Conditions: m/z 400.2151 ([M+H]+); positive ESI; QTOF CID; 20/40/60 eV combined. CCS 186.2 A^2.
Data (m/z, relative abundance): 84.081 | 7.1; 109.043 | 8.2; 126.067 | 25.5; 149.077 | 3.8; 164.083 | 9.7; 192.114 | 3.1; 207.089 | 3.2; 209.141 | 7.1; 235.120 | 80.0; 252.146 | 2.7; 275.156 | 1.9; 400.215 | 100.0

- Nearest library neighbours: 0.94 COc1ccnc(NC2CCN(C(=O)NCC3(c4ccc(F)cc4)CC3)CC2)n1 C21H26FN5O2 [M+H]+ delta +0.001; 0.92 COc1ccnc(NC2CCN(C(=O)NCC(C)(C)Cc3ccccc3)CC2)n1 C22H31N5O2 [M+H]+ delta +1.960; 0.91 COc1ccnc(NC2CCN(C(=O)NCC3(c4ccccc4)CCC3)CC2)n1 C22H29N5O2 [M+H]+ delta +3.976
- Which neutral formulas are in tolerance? C21H26FN5O2 (+1.9 ppm), C17H32ClF2N3O3 (-5.5 ppm), C24H33NS2 (+6.0 ppm), C17H37NO5S2 (-8.7 ppm), C15H33N3O7S (+9.8 ppm); 60 CHNOPSFCl formulas within 10 ppm
- What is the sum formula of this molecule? C21H26FN5O2
- Label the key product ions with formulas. 235.120 C11H15N4O2+; 207.089 C9H11N4O2+; 149.077 C10H10F+; 109.043 C7H6F+; 84.081 C5H10N+
- Notable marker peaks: 109.043 = fluorobenzyl, 84.081 = tetrahydropyridinium (piperidine type)
- Detected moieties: methoxy; urea; benzene ring; piperidine; pyrimidine; aryl fluoride
- Resolved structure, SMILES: COc1ccnc(NC2CCN(C(=O)NCC3(c4cccc(F)c4)CC3)CC2)n1
